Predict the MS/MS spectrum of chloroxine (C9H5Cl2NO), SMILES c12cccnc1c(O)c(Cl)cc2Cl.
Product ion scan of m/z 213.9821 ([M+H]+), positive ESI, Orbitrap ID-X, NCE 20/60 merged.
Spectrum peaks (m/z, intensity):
213.982 (100) C9H6Cl2NO+
150.010 (25) C8H5ClN+
151.018 (18) C8H6ClN+
179.013 (18) C9H6ClNO+
122.999 (14)
115.042 (6) C8H5N+
164.997 (3)
114.034 (2) C8H4N+
